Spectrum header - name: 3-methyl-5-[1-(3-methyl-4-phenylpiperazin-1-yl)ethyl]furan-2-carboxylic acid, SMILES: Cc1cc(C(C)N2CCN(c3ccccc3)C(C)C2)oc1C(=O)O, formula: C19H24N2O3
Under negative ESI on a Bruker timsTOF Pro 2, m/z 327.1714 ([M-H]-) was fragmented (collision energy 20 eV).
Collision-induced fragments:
> 30 %: [283.1816]
5–30 %: [107.0505, 175.1242, 327.1723]
≤ 5 %: [81.0346, 150.0923, 173.1085, 243.1502]
Collision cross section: 188.6
